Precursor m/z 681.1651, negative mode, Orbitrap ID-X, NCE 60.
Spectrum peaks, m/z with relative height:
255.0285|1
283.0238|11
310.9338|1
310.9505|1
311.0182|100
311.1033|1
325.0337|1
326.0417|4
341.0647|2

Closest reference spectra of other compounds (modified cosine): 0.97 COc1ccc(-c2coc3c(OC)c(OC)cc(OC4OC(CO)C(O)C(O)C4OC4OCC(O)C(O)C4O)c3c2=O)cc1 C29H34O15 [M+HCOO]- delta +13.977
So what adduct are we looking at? [M+HCOO]-
Mass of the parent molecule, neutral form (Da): 636.1690
Which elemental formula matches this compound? C29H32O16
SMILES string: COc1c(OC2OC(COC3OCC(O)(CO)C3O)C(O)C(O)C2O)cc2occ(-c3ccc4c(c3)OCO4)c(=O)c2c1OC
